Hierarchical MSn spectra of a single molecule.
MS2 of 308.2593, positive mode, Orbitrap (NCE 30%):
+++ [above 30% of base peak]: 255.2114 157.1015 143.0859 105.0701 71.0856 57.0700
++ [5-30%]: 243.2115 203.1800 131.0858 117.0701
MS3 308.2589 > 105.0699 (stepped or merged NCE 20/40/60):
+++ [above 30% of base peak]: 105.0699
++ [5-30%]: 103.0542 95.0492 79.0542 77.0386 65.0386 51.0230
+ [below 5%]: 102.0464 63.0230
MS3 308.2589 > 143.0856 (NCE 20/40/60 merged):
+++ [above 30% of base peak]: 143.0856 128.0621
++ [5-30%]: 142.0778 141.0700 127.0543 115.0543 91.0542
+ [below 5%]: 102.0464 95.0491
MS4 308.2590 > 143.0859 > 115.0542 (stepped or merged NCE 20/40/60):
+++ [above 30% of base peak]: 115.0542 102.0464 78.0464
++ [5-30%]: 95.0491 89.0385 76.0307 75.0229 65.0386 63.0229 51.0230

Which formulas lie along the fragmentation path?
C19H34NO2+ -(C11H25NO2)-> C8H9+
C19H34NO2+ -(C8H23NO2)-> C11H11+ -(C2H4)-> C9H7+
adduct: [M+H]+
formula: C19H33NO2
smiles: c1cc(CCC(N)(CO)CO)ccc1CCCCCCCC
name: Fingolimod
